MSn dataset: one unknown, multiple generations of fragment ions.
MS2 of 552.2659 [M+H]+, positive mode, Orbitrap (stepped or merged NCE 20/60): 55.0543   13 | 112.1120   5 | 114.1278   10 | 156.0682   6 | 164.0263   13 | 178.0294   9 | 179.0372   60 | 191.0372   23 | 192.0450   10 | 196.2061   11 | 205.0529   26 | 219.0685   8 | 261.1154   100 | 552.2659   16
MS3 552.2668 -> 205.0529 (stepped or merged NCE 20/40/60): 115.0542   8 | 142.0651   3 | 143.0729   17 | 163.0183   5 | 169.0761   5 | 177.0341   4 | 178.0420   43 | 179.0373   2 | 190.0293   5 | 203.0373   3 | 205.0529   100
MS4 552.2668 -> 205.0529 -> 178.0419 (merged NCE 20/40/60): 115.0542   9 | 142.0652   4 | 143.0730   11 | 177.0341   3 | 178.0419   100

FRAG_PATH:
C31H40Cl2N5+ -(C20H30ClN3)-> C11H10ClN2+ -(CHN)-> C10H9ClN+
Q: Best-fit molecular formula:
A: C31H39Cl2N5
Q: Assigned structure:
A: CN(CCCCCCNc1ccnc2cc(Cl)ccc12)CCCCCCNc1ccnc2cc(Cl)ccc12
